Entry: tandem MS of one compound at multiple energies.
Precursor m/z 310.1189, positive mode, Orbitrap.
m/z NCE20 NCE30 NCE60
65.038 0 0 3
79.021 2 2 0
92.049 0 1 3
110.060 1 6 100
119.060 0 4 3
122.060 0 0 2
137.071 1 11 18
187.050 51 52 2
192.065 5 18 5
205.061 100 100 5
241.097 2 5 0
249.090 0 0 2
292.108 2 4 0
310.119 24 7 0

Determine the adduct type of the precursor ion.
[M+H]+
Determine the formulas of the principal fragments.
187.050 C10H7N2O2+, 110.060 C6H8NO+
Give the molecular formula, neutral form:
C17H15N3O3
Canonical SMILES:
c1cc(NC(=O)c2cnc3c(C)cccn3c2=O)ccc1OC
